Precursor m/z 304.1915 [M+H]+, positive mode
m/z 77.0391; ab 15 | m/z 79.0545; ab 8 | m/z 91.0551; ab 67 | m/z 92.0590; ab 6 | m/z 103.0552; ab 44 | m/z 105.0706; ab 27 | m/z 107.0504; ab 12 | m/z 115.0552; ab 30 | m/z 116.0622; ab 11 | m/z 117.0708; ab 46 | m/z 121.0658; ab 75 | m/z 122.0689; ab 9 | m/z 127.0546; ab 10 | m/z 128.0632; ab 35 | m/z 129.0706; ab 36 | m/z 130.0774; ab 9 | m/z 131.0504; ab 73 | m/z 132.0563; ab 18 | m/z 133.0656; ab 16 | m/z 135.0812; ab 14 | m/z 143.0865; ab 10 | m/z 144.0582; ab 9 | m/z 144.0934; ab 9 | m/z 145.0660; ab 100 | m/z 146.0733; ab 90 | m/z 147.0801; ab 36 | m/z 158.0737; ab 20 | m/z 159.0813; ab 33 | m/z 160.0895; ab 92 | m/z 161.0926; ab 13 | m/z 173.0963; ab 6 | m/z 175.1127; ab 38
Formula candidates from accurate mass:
C11H25N7OS (+0.3 ppm), C18H25NO3 (+2.6 ppm), C16H22FN5 (-5.6 ppm); 12 CHNOPSFCl formulas within 10 ppm
Molecular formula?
C18H25NO3
Best-matching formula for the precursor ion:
C18H26NO3+
Identify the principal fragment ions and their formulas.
160.0895 C11H12O+; 146.0733 C10H10O+; 145.0660 C10H9O+; 131.0504 C9H7O+; 121.0658 C8H9O+; 117.0708 C9H9+; 103.0552 C8H7+; 91.0551 C7H7+
Tentative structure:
COc1ccc2c(c1)CCCC2CNC(=O)C1CCCOC1
Q: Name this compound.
N-[(6-methoxy-1,2,3,4-tetrahydronaphthalen-1-yl)methyl]oxane-3-carboxamide
Which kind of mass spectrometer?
Bruker timsTOF Pro 2
Energy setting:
60 eV
Collision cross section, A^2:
172.8
